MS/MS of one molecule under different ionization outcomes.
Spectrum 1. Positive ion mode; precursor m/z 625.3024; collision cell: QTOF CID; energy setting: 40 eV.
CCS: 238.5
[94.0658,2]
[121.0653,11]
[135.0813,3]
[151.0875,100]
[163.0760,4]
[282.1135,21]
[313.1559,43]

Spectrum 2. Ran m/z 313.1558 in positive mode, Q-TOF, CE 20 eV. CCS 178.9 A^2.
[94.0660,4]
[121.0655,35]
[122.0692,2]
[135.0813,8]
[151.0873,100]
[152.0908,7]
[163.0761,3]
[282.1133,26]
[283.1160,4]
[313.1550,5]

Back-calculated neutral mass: 312.1476 from 625.3024 as [2M+H]+; 312.1485 from 313.1558 as [M+H]+.
Best-fit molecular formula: C18H20N2O3
Assign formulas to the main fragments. from the [2M+H]+ precursor, 313.1559 C18H21N2O3+, 282.1135 C17H16NO3+, 163.0760 C10H11O2+, 151.0875 C8H11N2O+, 121.0653 C8H9O+
Structure, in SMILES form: CNC(=O)c1cccc(NC(=O)CCc2ccccc2OC)c1
